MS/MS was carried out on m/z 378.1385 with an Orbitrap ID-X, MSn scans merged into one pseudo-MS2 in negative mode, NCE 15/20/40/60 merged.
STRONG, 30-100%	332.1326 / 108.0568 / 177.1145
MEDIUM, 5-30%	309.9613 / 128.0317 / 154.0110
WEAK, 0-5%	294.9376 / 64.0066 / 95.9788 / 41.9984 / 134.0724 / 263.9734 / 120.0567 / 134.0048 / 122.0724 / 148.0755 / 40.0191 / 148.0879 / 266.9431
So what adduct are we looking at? [M+HCOO]-
Give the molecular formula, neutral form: C16H17F2N5O
What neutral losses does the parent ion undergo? CH2O2 (formic acid from the adduct) to 332.1326
RDBE: 10
Resolved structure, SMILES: Cc1ccc(N2CCN(C(=O)Nc3cc(F)cc(F)c3)CC2)nn1
